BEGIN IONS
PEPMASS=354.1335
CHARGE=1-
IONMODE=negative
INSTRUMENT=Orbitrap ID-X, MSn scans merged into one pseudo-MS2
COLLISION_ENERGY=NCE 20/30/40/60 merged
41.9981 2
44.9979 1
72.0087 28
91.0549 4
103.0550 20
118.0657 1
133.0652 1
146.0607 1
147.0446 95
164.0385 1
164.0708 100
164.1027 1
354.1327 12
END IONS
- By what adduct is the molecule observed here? [M-H]-
- Formula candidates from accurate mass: C9H23ClN9O2P (+1.9 ppm), C12H22F5NO5 (-2.9 ppm), C20H21NO5 (-3.4 ppm), C12H22FN3O8 (+4.7 ppm); 35 CHNOPSFCl formulas within 5 ppm
- Which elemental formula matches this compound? C20H21NO5
- Fragmentation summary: 164.0708 C9H10NO2-, 147.0446 C9H7O2-, 103.0550 C8H7-, 91.0549 C7H7-, 72.0087 C2H2NO2-
- What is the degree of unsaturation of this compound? 11
- Moieties: carboxylic acid, amide, benzene ring
- Canonical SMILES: O1CCCOc2cc(CC(=O)NC(Cc3ccccc3)C(=O)O)ccc21
